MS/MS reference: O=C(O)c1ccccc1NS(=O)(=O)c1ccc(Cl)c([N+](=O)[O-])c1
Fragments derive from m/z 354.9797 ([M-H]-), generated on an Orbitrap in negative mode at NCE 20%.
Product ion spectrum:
peak 45.9933 I=35 (NO2-)
peak 245.0146 I=21 (C12H7NO3S-)
peak 247.0273 I=31
peak 310.9889 I=227 (C12H8ClN2O4S-)
peak 354.9780 I=1000 (C13H8ClN2O6S-)
